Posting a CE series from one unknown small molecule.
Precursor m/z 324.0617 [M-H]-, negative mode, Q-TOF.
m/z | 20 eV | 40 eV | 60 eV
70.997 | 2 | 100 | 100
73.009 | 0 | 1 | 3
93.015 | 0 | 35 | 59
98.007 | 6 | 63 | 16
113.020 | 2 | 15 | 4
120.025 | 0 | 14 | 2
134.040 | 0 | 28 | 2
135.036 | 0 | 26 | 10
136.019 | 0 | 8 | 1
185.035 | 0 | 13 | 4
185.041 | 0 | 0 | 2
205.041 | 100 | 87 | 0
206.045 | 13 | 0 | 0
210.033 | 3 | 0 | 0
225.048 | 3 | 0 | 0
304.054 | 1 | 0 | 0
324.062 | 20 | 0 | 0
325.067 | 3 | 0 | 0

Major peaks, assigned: 205.041 C10H6FN2O2-, 185.035 C10H5N2O2-, 120.025 C7H3FN-, 113.020 C6H3F2-, 98.007 C4H4NS-, 93.015 C6H2F-
Based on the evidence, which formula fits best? C14H13F2N3O2S
Putative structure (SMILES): Cc1ncsc1C(=O)NCCNC(=O)c1ccc(F)cc1F
